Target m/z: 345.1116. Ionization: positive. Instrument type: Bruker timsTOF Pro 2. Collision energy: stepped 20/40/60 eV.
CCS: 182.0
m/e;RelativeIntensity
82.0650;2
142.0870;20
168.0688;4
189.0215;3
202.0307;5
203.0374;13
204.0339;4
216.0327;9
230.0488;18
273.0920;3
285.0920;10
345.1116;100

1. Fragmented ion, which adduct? [M+H]+
2. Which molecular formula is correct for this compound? C17H17ClN4O2
3. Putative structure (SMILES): COCC(=O)N1CCN(c2c(C#N)cnc3ccc(Cl)cc23)CC1
